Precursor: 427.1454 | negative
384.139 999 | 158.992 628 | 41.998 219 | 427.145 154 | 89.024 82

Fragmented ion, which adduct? [M-H]-
Which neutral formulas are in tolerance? C18H25FN4O5S (-0.7 ppm), C18H23ClF2N6O2 (-2.9 ppm), C16H30FN2O6PS (-4.5 ppm); 101 CHNOPSFCl formulas within 5 ppm
Which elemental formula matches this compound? C18H25FN4O5S
Neutral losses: CHNO (isocyanic acid) to 384.139
Q: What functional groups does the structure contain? amide; alcohol; sulfonamide; urea; benzene ring; piperidine; pyrrolidine
Assigned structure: NC(=O)N1CCCC(CNC(=O)C2CC(O)CN2S(=O)(=O)c2ccc(F)cc2)C1
MS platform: Orbitrap ID-X
Which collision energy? 15% (normalized)
